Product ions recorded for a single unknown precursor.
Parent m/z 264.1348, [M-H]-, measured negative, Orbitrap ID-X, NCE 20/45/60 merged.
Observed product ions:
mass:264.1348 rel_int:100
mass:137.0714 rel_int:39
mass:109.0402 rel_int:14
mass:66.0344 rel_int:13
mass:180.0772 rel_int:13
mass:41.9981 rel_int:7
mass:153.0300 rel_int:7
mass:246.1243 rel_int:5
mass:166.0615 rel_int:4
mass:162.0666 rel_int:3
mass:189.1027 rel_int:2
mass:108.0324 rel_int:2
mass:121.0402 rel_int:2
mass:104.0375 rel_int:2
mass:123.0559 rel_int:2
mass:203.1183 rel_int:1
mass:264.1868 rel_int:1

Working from [M-H]-: M = 264.1348 + 1.0073 = 265.1421 Da.
Filtering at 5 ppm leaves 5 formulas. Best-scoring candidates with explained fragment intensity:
C8H20ClN7O +1.1 ppm, 34%
C11H21F2N3S -1.3 ppm, 17%
C7H20N7O2P +1.8 ppm, 83%
C13H19N3O3 -2.1 ppm, 100%
Most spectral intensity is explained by C13H19N3O3; it sits at -2.1 ppm with RDBE 6.
Explained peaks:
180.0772 C8H10N3O2-, loss of C5H8O
137.0714 C7H9N2O-, loss of C6H9NO2
109.0402 C5H5N2O-, loss of C8H13NO2
66.0344 C4H4N-, loss of C9H14N2O3
41.9981 CNO-, loss of C12H18N2O2; cyanate
Rough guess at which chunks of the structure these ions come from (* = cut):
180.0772 *CN(C)C(=O)c1cc(C(N)=O)c[nH]1
137.0714 *CN(C)C(=O)c1cc(*)c[nH]1
109.0402 *c1cc(C(N)=O)c[nH]1
66.0344 *c1c[nH]c(*)c1
Formula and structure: C13H19N3O3; O=C(c1cc(C(N)=O)c[nH]1)N(C)CC1(O)CCCC1
